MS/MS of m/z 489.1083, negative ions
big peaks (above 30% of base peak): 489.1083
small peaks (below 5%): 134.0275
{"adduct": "[M-H]-", "neutral_mass": "490.1174", "formula": "C24H21F3N2O4S", "fragments": "134.0275 C4H8NO2S-", "groups": "ketone, sulfonamide, benzene ring, pyridine, pyrrolidine, trifluoromethyl", "smiles": "O=C(Cn1cc(S(=O)(=O)N2CCCC2)ccc1=O)c1ccc(-c2cccc(C(F)(F)F)c2)cc1", "name": "TBOPP", "instrument": "Orbitrap ID-X", "collision_energy": "NCE 20%"}
